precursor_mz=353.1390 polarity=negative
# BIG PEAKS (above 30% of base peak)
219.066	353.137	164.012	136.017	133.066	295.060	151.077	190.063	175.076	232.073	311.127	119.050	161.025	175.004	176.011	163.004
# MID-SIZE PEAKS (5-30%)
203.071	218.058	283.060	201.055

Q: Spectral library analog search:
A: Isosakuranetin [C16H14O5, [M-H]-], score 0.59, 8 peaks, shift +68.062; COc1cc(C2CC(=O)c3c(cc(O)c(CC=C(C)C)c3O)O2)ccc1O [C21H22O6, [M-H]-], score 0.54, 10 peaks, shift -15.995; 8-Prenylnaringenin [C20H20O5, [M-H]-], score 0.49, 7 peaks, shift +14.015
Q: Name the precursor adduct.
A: [M-H]-
Q: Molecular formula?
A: C21H22O5
Q: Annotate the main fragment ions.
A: 219.066 C12H11O4-, 164.012 C8H4O4-, 136.017 C7H4O3-
Q: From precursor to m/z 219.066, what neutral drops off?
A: C9H10O
Q: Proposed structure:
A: C1(c2ccc(OC)cc2)CC(=O)c2c(cc(O)c(CC=C(C)C)c2O)O1
Q: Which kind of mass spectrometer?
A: Orbitrap ID-X
Q: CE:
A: NCE 45
